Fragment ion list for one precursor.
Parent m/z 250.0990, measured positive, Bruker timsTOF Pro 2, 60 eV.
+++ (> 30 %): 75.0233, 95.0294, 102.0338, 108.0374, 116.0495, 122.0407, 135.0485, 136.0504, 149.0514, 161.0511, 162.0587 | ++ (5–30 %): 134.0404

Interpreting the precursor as [M+H]+ gives M = 250.0990 - 1.0073, i.e. 249.0917 Da.
14 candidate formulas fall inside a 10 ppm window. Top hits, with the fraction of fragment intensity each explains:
C13H16NO2P -0.6 ppm, 39%
C12H12FN3O2 +1.5 ppm, 100%
C15H11N3O +6.1 ppm, 31%
C12H15N3OS -7.5 ppm, 31%
C7H15N5O3S +8.7 ppm, 52%
Assigning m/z 95.0294 as C6H4F+ works for C12H12FN3O2; the same peak has no subformula in C7H15N5O3S.
Preferred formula C12H12FN3O2 -- +1.5 ppm, RDBE 8, strongest fragment support.
Product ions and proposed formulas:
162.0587 C9H7FN2+, loss of C3H6NO2
135.0485 C8H6FN+, loss of C4H7N2O2
122.0407 C7H5FN+, loss of C5H8N2O2
116.0495 C8H6N+, loss of C4H7FN2O2
95.0294 C6H4F+, loss of C6H9N3O2
Hence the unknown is COCC(=O)Nc1ccc(-n2cccn2)c(F)c1, corresponding to C12H12FN3O2.
